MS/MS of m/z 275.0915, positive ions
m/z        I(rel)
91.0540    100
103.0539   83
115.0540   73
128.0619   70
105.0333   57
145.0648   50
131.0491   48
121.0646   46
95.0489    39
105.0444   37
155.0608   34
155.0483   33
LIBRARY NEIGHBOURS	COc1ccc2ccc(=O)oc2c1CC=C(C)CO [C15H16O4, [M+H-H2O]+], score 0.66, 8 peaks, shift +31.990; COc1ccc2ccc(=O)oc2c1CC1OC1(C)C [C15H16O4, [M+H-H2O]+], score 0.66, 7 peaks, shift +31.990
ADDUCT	[M+H]+
FORMULA	C15H14O5
FRAGMENTS	115.0540 C9H7+, 103.0539 C8H7+, 91.0540 C7H7+
RDBE	9
CLASS	Furanones
SMILES	COC1=CC(=O)OC1=C(OC)C1OC1c1ccccc1
NAME	4-methoxy-5-[methoxy-[(2R,3S)-3-phenyloxiran-2-yl]methylidene]furan-2-one
INSTRUMENT	Orbitrap ID-X
COLLISION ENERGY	NCE 60%
